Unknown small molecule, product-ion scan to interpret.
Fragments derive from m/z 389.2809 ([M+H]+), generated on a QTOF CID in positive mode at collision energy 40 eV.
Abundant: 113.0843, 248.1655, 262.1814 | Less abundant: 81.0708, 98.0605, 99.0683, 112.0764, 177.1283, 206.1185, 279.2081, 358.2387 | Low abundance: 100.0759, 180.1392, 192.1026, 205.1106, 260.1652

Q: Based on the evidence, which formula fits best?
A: C23H36N2O3
Q: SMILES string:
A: CC(Oc1cccc(C(C)(C)C)c1)C(=O)N1CCN(C)C2(CCOCC2)CC1
